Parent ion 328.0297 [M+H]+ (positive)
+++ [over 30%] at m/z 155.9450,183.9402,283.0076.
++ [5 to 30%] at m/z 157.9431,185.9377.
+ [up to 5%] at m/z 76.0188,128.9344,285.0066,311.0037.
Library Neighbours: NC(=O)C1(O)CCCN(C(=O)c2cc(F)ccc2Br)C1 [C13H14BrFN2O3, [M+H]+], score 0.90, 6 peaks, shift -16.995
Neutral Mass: 327.0219
Formula: C12H14BrN3O3
Neutral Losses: CH3NO (formamide (or NH3 + CO)) to 283.0076
Smiles: COC1CC(C(N)=O)N(C(=O)c2cncc(Br)c2)C1
Instrument: Bruker timsTOF Pro 2
Collision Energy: stepped 20/40/60 eV
Ccs: 165.1
